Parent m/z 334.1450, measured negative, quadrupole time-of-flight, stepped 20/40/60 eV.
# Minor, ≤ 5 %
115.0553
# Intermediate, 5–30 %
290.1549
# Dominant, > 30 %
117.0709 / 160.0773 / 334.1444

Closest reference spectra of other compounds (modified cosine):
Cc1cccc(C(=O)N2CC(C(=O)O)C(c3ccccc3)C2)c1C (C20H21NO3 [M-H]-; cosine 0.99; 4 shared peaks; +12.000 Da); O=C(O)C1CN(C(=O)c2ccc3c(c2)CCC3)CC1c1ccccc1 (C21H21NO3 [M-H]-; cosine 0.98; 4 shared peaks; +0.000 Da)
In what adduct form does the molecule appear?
[M-H]-
What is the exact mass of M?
335.1521
Formula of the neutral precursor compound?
C21H21NO3
Neutral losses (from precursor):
CO2 (carbon dioxide) to 290.1549
Can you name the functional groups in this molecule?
carboxylic acid, amide, benzene ring, pyrrolidine
SMILES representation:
O=C(O)C1CN(C(=O)c2cccc3c2CCC3)CC1c1ccccc1
